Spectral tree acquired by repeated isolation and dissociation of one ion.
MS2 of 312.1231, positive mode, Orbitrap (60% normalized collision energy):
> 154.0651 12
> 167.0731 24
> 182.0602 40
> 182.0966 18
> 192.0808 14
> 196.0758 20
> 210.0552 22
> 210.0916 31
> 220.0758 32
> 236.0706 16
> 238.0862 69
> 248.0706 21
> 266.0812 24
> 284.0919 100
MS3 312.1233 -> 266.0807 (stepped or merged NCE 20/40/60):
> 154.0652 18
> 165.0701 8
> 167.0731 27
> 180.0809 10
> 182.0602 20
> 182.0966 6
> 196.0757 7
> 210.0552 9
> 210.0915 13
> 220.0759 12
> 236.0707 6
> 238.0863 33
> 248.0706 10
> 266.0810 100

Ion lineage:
C18H18NO4+ -(C2H6O)-> C16H12NO3+
Question: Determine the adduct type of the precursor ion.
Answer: [M+H]+
Question: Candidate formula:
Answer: C18H17NO4
Question: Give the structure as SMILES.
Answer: CCOC(=O)c1cc2c(n(-c3ccccc3)c1=O)CCCC2=O
